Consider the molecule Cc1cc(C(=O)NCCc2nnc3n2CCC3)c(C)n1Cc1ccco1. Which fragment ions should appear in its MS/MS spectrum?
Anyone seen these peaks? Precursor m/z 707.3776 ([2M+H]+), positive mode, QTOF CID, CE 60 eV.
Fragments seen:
s [above 30% of base peak]: [202.0870]
m [5-30%]: [81.0338 136.0874 179.0932]
w [below 5%]: [354.1925]
